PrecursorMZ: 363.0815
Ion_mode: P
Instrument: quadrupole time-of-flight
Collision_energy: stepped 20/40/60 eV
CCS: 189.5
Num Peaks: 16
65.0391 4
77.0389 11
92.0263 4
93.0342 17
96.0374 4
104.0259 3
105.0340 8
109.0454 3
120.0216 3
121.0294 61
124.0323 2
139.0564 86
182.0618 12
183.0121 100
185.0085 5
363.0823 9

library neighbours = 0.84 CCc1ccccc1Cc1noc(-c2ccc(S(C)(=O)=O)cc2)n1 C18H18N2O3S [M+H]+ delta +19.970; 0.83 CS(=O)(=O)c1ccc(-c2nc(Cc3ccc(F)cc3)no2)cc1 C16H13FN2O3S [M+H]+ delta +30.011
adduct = [M+H]+
formula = C17H15FN2O4S
precursor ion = C17H16FN2O4S+
fragments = 139.0564 C8H8FO+; 105.0340 C7H5O+; 77.0389 C6H5+
diagnostic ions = 109.0454 = fluorobenzyl, 77.0389 = phenyl
smiles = COc1ccc(Cc2noc(-c3ccc(S(C)(=O)=O)cc3)n2)cc1F
name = 3-[(3-fluoro-4-methoxyphenyl)methyl]-5-(4-methanesulfonylphenyl)-1,2,4-oxadiazole
